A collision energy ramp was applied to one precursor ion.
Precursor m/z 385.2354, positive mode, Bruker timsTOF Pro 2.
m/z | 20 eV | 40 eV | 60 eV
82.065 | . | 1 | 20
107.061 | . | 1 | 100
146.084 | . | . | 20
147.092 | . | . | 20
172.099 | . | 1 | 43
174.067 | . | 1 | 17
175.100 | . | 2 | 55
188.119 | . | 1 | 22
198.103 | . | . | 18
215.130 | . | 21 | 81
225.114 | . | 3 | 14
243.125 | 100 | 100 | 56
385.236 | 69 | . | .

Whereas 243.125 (C13H15N4O+) is the most intense fragment under gentle conditions, 107.061 (C6H7N2+) prevails under harsh ones.
1. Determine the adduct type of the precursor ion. [M+H]+
2. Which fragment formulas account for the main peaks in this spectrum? 243.125 C13H15N4O+; 225.114 C13H13N4+; 215.130 C12H15N4+; 198.103 C12H12N3+; 188.119 C11H14N3+; 175.100 C9H11N4+; 107.061 C6H7N2+; 82.065 C5H8N+
3. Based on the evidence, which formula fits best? C20H28N6O2
4. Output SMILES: Cc1cc(C)nc(-n2cc(C(=O)N3CCC(CC(N)=O)CC3)c(C(C)C)n2)n1
